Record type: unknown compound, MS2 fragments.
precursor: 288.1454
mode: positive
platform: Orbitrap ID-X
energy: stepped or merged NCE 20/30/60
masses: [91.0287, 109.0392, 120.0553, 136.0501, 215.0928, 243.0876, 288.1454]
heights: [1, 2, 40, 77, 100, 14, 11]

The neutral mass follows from [M+H]+ as 288.1454 - 1.0073 = 287.1381 Da.
Entry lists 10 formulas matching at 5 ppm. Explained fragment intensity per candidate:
C14H17N5O2 -0.4 ppm, 100%
C9H18ClN9 +2.6 ppm, 66%
C11H18FN5O3 -4.3 ppm, 57%
The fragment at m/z 109.0392 argues against C9H18ClN9, since only C14H17N5O2 gives a fit, namely C5H5N2O+.
Formula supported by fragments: C14H17N5O2, -0.4 ppm, RDBE 9.
Fragment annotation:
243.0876 C12H11N4O2+, loss of dimethylamine or ethylamine (C2H7N)
215.0928 C11H11N4O+, loss of C3H7NO
120.0553 C6H6N3+, loss of C8H12N2O2
Substructure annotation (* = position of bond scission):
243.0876 *C(=O)C1CCCN1C(=O)c1nccn2ccnc12
215.0928 *C1CCCN1C(=O)c1nccn2ccnc12
120.0553 *c1nccn2ccnc12
Structure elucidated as CN(C)C(=O)C1CCCN1C(=O)c1nccn2ccnc12; its formula is C14H17N5O2.
This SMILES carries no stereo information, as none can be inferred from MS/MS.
